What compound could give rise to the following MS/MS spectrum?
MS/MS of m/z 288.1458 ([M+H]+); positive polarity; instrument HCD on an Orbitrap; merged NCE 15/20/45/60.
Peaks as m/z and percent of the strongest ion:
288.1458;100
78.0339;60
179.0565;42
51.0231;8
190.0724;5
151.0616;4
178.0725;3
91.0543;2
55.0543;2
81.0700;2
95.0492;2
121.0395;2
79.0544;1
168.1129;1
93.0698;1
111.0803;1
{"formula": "C14H17N5O2", "smiles": "Cn1nnc2c(C(=O)N3CCC4(CCOC4)C3)ccnc21"}
